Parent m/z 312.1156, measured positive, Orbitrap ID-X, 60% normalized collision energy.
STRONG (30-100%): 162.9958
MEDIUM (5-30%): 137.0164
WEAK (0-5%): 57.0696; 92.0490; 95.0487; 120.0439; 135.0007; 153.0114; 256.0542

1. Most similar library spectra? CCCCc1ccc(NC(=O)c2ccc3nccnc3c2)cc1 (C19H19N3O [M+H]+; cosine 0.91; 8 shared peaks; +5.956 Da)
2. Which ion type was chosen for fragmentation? [M+H]+
3. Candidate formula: C17H17N3OS
4. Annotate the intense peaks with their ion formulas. 162.9958 C7H3N2OS+, 137.0164 C6H5N2S+, 135.0007 C6H3N2S+, 120.0439 C7H6NO+, 92.0490 C6H6N+
5. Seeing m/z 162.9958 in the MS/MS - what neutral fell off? C10H15N
6. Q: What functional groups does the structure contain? amide; benzene ring
7. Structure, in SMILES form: CCC(C)c1ccccc1NC(=O)c1ccc2nsnc2c1
